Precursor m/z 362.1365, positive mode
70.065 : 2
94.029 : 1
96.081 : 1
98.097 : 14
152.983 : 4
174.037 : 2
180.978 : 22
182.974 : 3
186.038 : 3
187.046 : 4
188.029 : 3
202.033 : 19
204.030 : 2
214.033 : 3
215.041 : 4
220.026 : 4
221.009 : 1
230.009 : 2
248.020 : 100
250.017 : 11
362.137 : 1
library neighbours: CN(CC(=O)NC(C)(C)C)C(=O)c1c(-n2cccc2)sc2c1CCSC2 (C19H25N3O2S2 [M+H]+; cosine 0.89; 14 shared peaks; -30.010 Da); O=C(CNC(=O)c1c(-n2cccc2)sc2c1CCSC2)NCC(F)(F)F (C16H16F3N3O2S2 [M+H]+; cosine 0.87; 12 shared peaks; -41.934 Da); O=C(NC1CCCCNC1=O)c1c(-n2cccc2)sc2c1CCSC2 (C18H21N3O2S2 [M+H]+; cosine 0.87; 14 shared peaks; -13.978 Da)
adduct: [M+H]+
formula: C18H23N3OS2
fragments: 98.097 C6H12N+
smiles: CN1CCC(NC(=O)c2c(-n3cccc3)sc3c2CCSC3)CC1
name: N-(1-methylpiperidin-4-yl)-2-(1H-pyrrol-1-yl)-4H,5H,7H-thieno[2,3-c]thiopyran-3-carboxamide
instrument: Bruker timsTOF Pro 2
collision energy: 40 eV
ccs: 187.4
